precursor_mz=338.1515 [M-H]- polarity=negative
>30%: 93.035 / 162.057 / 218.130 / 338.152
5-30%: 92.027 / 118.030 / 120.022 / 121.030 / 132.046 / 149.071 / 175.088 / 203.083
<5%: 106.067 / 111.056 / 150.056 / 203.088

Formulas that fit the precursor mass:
C11H23ClFN7O2 (+0.6 ppm), C19H21N3O3 (+1.4 ppm), C19H21F4N (-6.6 ppm); 46 CHNOPSFCl formulas within 10 ppm
State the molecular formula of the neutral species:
C19H21N3O3
Formula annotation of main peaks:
218.130 C12H16N3O-; 203.083 C11H11N2O2-; 175.088 C10H11N2O-; 162.057 C9H8NO2-; 149.071 C8H9N2O-; 132.046 C8H6NO-; 121.030 C7H5O2-; 93.035 C6H5O-
What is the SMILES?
CCc1ccnc(C(=O)N2CCN(C(=O)c3ccc(O)cc3)CC2)c1
MS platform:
Bruker timsTOF Pro 2
Which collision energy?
40 eV
CCS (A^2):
194.9
